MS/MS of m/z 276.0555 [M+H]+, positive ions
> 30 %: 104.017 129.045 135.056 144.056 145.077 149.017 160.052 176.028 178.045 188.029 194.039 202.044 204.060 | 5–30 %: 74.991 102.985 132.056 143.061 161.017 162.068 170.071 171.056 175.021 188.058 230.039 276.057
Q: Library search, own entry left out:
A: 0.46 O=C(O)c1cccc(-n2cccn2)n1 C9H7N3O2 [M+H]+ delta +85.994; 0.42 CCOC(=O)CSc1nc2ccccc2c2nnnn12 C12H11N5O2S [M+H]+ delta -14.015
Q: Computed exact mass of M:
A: 275.0477
Q: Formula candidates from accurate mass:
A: C11H9N5O2S (+1.9 ppm), C10H14ClN3O2S (-4.7 ppm), C7H17NO6S2 (-5.5 ppm); 35 CHNOPSFCl formulas within 10 ppm
Q: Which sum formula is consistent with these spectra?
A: C11H9N5O2S
Q: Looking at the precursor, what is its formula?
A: C11H10N5O2S+
Q: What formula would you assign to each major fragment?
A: 102.985 C3H3O2S+; 74.991 C2H3OS+
Q: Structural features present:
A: carboxylic acid, thioether, benzene ring, pyrimidine
Q: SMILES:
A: O=C(O)CCSc1nc2ccccc2c2nnnn12
Q: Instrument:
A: Bruker timsTOF Pro 2
Q: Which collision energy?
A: 20 eV
Q: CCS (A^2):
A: 156.9
